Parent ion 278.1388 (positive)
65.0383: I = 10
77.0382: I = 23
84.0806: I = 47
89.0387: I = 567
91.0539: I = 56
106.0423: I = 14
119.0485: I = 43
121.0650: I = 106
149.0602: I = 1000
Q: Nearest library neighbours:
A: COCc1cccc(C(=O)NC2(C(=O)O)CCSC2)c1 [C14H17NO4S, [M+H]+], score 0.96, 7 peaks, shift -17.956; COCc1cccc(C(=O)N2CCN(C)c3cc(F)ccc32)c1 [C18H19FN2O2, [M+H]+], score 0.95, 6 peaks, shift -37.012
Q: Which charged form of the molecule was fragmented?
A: [M+H]+
Q: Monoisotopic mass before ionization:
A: 277.1314
Q: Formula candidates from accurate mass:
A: C15H19NO4 (+0.4 ppm), C8H19N7O2S (-2.1 ppm), C6H18F3N7S (+6.8 ppm); 15 CHNOPSFCl formulas within 10 ppm
Q: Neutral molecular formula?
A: C15H19NO4
Q: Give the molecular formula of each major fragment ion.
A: 149.0602 C9H9O2+; 121.0650 C8H9O+; 119.0485 C8H7O+; 91.0539 C7H7+; 89.0387 C7H5+; 84.0806 C5H10N+
Q: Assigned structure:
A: COCc1cccc(C(=O)N(C2CC2)C(C)C(=O)O)c1
Q: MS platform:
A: Bruker timsTOF Pro 2
Q: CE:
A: stepped 20/40/60 eV
Q: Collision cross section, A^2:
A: 162.5
